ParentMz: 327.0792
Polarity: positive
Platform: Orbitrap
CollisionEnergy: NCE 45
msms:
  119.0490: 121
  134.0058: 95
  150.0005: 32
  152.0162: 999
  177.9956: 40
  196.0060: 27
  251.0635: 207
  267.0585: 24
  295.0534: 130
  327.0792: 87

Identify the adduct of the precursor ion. [M+H]+. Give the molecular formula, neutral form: C17H14N2O3S. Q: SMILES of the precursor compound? COC(=O)c1sc2ncccc2c1NC(=O)c1cccc(C)c1. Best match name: METHYL 3-(3-METHYLBENZAMIDO)THIENO[2,3-B]PYRIDINE-2-CARBOXYLATE.
